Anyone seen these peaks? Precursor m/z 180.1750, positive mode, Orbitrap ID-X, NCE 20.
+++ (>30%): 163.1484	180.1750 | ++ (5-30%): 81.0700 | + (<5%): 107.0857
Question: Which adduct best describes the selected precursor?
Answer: [M+H]+
Question: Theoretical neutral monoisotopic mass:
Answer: 179.1674
Question: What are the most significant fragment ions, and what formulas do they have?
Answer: 163.1484 C12H19+; 81.0700 C6H9+
Question: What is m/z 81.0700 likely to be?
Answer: C6H9+
Question: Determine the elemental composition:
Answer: C12H21N
Question: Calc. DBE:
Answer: 3
Question: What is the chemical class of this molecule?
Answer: Organic nitrogen compounds > Organonitrogen compounds > Amines
Question: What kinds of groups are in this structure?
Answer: primary amine
Question: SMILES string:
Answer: CC(N)C12CC3CC(CC(C3)C1)C2
Question: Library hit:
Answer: rimantadine
